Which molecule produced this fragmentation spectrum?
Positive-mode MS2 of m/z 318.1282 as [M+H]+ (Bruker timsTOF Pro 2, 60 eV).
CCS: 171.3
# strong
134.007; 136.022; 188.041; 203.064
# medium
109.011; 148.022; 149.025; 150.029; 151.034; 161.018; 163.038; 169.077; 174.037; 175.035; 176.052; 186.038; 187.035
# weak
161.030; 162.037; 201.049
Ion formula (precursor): C16H20N3O2S+
Write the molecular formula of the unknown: C16H19N3O2S
SMILES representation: C1CCC(C(=O)N2CCOCC2)N1c1nc2ccccc2s1
Name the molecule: 2-[2-(morpholine-4-carbonyl)pyrrolidin-1-yl]-1,3-benzothiazole
